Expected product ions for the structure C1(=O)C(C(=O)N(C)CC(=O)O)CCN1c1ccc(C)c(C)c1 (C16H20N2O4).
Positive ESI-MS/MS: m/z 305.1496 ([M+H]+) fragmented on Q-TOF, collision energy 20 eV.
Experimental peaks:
  305.150  30 <C16H21N2O4+>
  287.139  19 <C16H19N2O3+>
  259.145  88 <C15H19N2O2+>
  234.112  16
  216.102  100 <C13H14NO2+>
  188.108  43 <C12H14NO+>
